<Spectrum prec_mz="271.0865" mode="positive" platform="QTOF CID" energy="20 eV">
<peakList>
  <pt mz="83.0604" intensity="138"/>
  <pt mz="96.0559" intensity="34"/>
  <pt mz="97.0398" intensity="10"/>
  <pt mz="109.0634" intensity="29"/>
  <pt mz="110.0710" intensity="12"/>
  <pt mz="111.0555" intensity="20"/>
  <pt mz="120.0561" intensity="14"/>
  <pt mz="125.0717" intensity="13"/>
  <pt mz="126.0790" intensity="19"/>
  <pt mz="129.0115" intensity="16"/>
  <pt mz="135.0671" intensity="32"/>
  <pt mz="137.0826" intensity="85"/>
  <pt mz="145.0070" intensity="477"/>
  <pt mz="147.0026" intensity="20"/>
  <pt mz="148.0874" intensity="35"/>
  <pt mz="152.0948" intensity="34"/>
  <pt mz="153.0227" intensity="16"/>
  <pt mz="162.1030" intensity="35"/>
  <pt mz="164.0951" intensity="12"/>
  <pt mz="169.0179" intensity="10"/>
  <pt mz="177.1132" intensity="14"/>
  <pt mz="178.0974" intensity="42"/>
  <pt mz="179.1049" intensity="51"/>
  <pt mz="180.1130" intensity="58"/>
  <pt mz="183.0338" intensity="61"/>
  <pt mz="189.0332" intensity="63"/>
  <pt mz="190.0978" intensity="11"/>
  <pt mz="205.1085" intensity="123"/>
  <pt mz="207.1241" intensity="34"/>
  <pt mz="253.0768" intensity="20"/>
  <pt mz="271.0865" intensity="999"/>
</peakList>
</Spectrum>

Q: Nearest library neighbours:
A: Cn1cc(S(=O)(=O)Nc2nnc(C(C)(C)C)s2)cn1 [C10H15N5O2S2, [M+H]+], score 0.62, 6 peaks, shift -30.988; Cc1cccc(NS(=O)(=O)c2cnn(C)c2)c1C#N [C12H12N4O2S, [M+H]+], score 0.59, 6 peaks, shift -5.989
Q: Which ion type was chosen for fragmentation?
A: [M+H]+
Q: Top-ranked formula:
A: C10H14N4O3S
Q: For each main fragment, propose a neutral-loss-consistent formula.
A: 189.0332 C6H9N2O3S+, 183.0338 C6H7N4OS+, 145.0070 C4H5N2O2S+, 83.0604 C4H7N2+
Q: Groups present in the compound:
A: sulfonamide; pyrazole
Q: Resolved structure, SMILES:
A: n1cc(S(=O)(=O)Nc2cc(C(C)C)on2)cn1C
